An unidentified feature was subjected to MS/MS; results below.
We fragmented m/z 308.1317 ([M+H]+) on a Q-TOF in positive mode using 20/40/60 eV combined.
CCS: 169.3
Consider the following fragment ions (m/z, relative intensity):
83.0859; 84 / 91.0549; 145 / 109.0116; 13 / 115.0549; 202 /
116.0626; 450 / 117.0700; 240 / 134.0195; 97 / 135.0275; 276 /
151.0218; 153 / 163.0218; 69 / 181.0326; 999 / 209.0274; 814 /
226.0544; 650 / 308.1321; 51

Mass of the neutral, [M+H]+ basis: 308.1317 - 1.0073 = 307.1244 Da
Of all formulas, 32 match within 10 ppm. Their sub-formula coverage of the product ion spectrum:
C16H21NO3S +0.7 ppm, 100%
C10H22N5O2PS +4.0 ppm, 94%
C9H18FN7O2S +5.7 ppm, 94%
Chosen: C16H21NO3S. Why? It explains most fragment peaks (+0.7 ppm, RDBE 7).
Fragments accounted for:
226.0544 C10H12NO3S+, loss of C6H10
209.0274 C10H9O3S+, loss of C6H13N
181.0326 C9H9O2S+, loss of C7H13NO
135.0275 C8H7S+, loss of C8H15NO3
117.0700 C9H9+, loss of C7H13NO3S
116.0626 C9H8+, loss of C7H14NO3S
115.0549 C9H7+, loss of C7H15NO3S
Assign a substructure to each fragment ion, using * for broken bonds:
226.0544 *NC(=O)C1CCS(=O)(=O)c2ccccc21
209.0274 *C(=O)C1CCS(=O)(=O)c2ccccc21
181.0326 *C1CCS(=O)(=O)c2ccccc21
What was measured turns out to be CC1(NC(=O)C2CCS(=O)(=O)c3ccccc32)CCCC1, i.e. C16H21NO3S.
The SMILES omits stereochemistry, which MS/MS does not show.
